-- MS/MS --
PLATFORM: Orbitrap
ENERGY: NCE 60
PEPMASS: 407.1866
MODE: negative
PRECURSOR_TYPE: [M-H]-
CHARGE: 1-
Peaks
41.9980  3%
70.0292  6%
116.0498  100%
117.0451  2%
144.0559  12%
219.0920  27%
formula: C26H24N4O
smiles: c12ccccc1nc(C(Cc1ccccc1)NC(=O)CCn1ccc3ccccc31)[nH]2
